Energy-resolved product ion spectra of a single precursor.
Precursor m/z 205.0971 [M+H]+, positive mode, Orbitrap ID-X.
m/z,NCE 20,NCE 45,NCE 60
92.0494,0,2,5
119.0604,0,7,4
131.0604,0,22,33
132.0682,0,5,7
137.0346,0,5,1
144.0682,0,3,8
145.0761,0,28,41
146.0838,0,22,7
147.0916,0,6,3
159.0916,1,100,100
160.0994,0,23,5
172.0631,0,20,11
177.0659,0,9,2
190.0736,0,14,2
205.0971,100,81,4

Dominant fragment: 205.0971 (C11H13N2O2+) at low energy, 159.0916 (C10H11N2+) at high energy.
For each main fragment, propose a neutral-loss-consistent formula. 190.0736 C10H10N2O2+, 172.0631 C10H8N2O+, 160.0994 C10H12N2+, 159.0916 C10H11N2+, 146.0838 C9H10N2+, 145.0761 C9H9N2+, 131.0604 C8H7N2+
Which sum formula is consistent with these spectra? C11H12N2O2
Proposed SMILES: c1cccc2nc(CC)n(CC(=O)O)c12
